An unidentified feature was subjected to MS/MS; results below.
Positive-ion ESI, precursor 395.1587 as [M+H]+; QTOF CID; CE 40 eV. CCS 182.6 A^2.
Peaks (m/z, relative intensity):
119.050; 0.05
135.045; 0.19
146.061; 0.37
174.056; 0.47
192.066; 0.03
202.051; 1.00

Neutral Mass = 394.1504
Precursor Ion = C20H22F3N2O3+
Formula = C20H21F3N2O3
Groups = amide, methoxy, benzene ring, piperidine, trifluoromethyl
Smiles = COc1ccc(-c2ocnc2C(=O)N2CCC(C(F)(F)F)C3(CCC3)C2)cc1
